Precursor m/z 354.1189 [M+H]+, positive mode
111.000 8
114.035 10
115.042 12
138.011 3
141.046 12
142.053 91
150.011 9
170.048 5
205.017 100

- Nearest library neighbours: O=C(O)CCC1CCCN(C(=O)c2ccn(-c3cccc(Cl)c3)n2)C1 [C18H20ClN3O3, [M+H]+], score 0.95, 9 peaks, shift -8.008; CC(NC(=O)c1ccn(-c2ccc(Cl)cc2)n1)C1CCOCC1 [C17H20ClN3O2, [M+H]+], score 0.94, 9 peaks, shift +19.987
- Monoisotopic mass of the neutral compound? 353.1106
- Formulas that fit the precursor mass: C17H18ClF2N3O (+2.8 ppm), C11H21Cl2N7O2 (-5.0 ppm), C20H17ClFN3 (+6.0 ppm), C16H26Cl2FNS (-8.7 ppm), C18H21F2NS2 (+9.3 ppm); 81 CHNOPSFCl formulas within 10 ppm
- Formula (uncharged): C17H18ClF2N3O
- Annotation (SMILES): CN(C(=O)c1ccn(-c2ccccc2Cl)n1)C1CCC(F)(F)CC1
- Library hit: 1-(2-chlorophenyl)-N-(4,4-difluorocyclohexyl)-N-methyl-1H-pyrazole-3-carboxamide
- Instrument: Bruker timsTOF Pro 2
- Collision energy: 60 eV
- CCS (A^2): 181.7
